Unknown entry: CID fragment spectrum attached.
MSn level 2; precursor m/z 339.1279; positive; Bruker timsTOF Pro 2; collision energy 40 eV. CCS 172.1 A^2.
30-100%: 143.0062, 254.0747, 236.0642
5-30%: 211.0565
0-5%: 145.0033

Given [M+H]+, one obtains M = 339.1279 - 1.0073 = 338.1206 Da.
formula_candidates=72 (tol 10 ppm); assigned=C17H20ClFN2O2; error=+2.6 ppm; rdbe=8
Product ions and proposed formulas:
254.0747 C13H14ClFNO+, loss of C4H7NO
236.0642 C13H12ClFN+, loss of C4H9NO2
143.0062 C7H5ClF+, loss of C10H16N2O2
It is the C17H20ClFN2O2 compound drawn as O=C(NC1CC1)C1CC2OCCC2N1Cc1cccc(F)c1Cl.
